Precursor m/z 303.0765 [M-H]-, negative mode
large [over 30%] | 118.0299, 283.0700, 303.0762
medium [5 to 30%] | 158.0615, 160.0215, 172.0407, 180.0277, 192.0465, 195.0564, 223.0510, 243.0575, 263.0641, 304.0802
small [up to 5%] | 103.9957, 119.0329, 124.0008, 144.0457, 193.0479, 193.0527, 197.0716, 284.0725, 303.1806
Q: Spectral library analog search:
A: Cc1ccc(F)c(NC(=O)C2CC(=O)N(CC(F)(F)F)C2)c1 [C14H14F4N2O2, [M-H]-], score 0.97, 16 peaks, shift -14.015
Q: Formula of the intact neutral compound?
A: C13H12F4N2O2
Q: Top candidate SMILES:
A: O=C(Nc1ccccc1F)C1CC(=O)N(CC(F)(F)F)C1
Q: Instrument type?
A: Bruker timsTOF Pro 2
Q: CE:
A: 20 eV
Q: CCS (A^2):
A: 163.9
